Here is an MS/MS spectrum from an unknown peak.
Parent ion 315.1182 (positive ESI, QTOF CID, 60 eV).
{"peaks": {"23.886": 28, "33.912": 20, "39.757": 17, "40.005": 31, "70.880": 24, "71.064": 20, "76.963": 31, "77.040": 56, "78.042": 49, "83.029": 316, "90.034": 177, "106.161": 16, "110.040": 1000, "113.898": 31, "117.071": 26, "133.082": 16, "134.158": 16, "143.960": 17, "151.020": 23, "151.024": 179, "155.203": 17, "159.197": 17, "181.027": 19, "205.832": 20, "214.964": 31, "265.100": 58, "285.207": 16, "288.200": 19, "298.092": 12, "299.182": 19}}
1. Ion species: [M+H]+
2. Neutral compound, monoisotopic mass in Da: 314.1100
3. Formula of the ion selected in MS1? C14H20FN2O3S+
4. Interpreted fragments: 265.100 C13H17N2O2S+, 110.040 C6H5FN+
5. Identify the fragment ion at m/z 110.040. C6H5FN+
6. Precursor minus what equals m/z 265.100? CH3FO
7. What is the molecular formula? C14H19FN2O3S
8. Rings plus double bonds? 6
9. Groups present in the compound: amide; sulfonamide; benzene ring; aryl fluoride
10. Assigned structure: CC(=O)Nc1cc(S(=O)(=O)NC2CCCC2C)ccc1F
11. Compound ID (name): N-{2-fluoro-5-[(2-methylcyclopentyl)sulfamoyl]phenyl}acetamide
